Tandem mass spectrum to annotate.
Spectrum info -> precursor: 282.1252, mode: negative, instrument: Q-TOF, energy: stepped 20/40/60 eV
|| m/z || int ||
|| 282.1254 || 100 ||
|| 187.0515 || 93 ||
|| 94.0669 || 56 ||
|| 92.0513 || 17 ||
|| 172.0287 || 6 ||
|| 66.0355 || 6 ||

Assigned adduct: [M-H]-. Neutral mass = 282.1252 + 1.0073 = 283.1325 Da.
Elemental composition C16H17N3O2 (+1.4 ppm, RDBE 10), picked from 21 formulas within 10 ppm.
Assigned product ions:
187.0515 C10H7N2O2-, loss of C6H9N
172.0287 C9H4N2O2-, loss of C7H12N
94.0669 C6H8N-, loss of C10H8N2O2
92.0513 C6H6N-, loss of C10H10N2O2
66.0355 C4H4N-, loss of C12H12N2O2
Pretty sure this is CN1Cc2c(NC(=O)C3(C#N)CCCC3)cccc2C1=O - formula checks out as C16H17N3O2.
